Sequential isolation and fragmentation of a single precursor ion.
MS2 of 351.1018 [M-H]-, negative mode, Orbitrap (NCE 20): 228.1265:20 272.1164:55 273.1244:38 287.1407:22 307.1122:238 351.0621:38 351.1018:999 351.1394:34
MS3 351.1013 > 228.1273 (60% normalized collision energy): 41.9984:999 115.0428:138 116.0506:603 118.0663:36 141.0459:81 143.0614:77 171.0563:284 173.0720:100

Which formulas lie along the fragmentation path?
C16H19N2O5S- -(C2H3O4S)-> C14H16N2O-
Q: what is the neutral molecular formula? C16H20N2O5S
Candidate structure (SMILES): S(C)(=O)(=O)N1CCc2cc(C(=O)N3CCCC(C(=O)O)C3)ccc21
